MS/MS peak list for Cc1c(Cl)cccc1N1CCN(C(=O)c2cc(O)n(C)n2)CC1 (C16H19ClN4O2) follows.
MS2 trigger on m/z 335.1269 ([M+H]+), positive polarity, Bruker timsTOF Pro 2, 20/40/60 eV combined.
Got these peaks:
**> 30 %** 125.035,335.128
**5–30 %** 168.078,194.093,211.101,292.086
